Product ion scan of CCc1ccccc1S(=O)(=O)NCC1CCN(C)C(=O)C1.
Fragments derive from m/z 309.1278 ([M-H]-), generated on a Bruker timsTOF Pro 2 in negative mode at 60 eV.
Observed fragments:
m_z <- c(63.9630, 64.9706, 77.9669, 78.9738, 79.9818, 106.0429, 120.0815, 121.0658, 141.1045, 149.0057, 169.0320, 184.0442)
h <- c(12, 5, 15, 86, 41, 3, 16, 15, 4, 10, 11, 100)
